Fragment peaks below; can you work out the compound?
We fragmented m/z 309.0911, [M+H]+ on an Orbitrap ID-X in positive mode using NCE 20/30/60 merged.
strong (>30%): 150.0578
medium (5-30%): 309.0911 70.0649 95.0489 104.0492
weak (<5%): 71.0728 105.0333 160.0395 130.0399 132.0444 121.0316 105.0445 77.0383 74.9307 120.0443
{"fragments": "150.0578 C5H12NO2S+, 104.0492 C7H6N+, 95.0489 C6H7O+, 71.0728 C4H9N+, 70.0649 C4H8N+", "formula": "C14H16N2O4S", "rdbe": "8", "groups": "amide, sulfone, benzene ring, pyrrolidine", "smiles": "CS(=O)(=O)C1CCN(C(=O)Cc2noc3ccccc23)C1"}
